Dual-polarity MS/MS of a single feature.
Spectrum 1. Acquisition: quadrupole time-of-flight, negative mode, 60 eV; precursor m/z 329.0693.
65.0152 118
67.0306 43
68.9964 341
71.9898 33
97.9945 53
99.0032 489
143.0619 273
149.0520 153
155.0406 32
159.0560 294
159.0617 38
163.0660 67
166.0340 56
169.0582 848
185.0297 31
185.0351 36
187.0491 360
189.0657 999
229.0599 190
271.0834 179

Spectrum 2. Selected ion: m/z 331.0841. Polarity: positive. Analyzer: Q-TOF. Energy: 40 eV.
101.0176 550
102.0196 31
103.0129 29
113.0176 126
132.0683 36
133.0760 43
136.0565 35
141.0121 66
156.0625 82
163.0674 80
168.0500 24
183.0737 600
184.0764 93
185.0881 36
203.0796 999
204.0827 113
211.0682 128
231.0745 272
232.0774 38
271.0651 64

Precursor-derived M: 330.0766 from 329.0693 as [M-H]-, 330.0768 from 331.0841 as [M+H]+.
FORMULA	C13H13F3N4OS
FRAGMENTS	from the [M+H]+ precursor, 271.0651 C13H11N4OS+; 231.0745 C10H10F3N2O+; 211.0682 C10H9F2N2O+; 203.0796 C9H10F3N2+; 141.0121 C5H5N2OS+
SMILES	O=C(Cn1nc(C(F)(F)F)c2c1CCCC2)Nc1nccs1
